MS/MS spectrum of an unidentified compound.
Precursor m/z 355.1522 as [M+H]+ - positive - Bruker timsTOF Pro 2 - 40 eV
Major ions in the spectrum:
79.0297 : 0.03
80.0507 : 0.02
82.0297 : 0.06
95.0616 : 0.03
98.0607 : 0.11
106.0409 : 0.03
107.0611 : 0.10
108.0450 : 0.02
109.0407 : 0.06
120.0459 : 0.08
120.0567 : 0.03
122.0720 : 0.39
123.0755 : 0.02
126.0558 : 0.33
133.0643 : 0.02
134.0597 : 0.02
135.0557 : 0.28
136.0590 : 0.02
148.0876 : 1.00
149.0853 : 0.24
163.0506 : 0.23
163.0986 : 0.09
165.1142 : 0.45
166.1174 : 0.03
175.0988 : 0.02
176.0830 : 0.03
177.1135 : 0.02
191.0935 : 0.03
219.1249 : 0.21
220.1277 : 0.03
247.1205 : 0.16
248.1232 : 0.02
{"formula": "C17H18N6O3", "name": "3-[3-(furan-3-yl)-1,2,4-oxadiazol-5-yl]-1-[4-(pyrazin-2-yl)piperazin-1-yl]propan-1-one", "smiles": "O=C(CCc1nc(-c2ccoc2)no1)N1CCN(c2cnccn2)CC1"}
